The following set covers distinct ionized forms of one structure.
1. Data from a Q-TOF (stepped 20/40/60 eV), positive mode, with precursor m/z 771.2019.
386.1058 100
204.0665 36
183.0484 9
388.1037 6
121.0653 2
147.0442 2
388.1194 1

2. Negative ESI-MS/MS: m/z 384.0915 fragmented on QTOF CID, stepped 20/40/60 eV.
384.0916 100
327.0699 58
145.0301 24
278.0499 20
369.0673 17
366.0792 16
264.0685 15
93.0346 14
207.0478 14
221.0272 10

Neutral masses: 385.0973 from 771.2019 as [2M+H]+, 385.0988 from 384.0915 as [M-H]-.
Q: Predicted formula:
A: C20H19NO5S
Q: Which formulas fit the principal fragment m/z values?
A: from the [M-H]- precursor, 369.0673 C19H15NO5S-, 366.0792 C20H16NO4S-, 221.0272 C11H9O3S-, 145.0301 C9H5O2-
Q: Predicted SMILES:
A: CC(c1ccc(S(C)(=O)=O)cc1)N(C)C(=O)c1cc(=O)c2ccccc2o1
